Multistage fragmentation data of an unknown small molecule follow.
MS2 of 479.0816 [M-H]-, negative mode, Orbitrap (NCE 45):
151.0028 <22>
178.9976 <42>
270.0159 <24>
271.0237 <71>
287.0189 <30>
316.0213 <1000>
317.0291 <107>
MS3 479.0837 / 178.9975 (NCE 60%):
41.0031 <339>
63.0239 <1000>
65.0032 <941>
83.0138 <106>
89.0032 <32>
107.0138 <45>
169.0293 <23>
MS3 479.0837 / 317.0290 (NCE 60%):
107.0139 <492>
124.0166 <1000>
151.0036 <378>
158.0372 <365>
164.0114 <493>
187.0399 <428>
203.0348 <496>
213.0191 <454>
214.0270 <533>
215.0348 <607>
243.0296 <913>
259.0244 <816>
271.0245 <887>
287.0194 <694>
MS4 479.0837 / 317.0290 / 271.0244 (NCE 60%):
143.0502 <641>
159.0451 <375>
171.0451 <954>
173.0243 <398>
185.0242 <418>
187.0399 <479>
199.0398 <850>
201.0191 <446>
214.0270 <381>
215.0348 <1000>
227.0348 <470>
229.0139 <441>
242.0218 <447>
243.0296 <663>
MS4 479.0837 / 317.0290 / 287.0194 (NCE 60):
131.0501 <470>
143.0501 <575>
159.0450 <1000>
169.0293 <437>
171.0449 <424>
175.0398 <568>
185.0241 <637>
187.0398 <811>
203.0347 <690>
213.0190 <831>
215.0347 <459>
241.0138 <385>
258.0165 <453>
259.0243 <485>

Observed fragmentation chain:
C21H19O13-, minus C6H10O5 gives C15H9O8-, minus CH2O2 gives C14H7O6-
C21H19O13-, minus C6H10O5 gives C15H9O8-, minus CH2O gives C14H7O7-
FORMULA	C21H20O13
SMILES	O=c1c(OC2OC(CO)C(O)C(O)C2O)c(-c2cc(O)c(O)c(O)c2)oc2cc(O)cc(O)c12
NAME	myricetin-3-O-hexoside
REPORTED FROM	Betula pubescens, Betula pendula, among others
